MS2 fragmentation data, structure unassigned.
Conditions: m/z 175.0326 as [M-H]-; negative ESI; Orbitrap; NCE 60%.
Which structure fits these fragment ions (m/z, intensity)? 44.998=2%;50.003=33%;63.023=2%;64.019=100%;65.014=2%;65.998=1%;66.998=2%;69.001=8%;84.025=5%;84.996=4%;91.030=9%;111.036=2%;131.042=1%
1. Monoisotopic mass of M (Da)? 176.0397
2. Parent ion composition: C6H5F2N2O2-
3. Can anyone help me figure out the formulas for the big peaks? 91.030 C5H3N2-, 64.019 C4H2N-
4. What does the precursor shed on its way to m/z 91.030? CH2F2O2
5. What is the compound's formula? C6H6F2N2O2
6. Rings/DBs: 4
7. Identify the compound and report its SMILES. Cn1ncc(C(=O)O)c1C(F)F
